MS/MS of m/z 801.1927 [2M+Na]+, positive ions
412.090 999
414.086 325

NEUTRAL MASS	389.1006
FORMULA	C18H19ClF3NO3
INSTRUMENT	Bruker timsTOF Pro 2
COLLISION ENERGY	stepped 20/40/60 eV
CCS	255.7
